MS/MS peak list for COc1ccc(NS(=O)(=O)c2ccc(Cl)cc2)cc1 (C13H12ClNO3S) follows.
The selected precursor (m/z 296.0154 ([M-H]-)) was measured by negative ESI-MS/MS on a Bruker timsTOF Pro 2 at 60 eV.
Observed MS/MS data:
111.0009:100 126.9964:6 174.9615:6
